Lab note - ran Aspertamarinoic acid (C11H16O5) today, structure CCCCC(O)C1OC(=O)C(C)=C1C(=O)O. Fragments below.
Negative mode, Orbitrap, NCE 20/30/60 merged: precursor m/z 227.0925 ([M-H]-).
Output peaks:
-----
69.0342 ... 27 <C4H5O->
97.0292 ... 100 <C5H5O2->
121.1021 ... 9 <C9H13->
141.0192 ... 19 <C6H5O4->
227.0919 ... 7 <C11H15O5->
-----
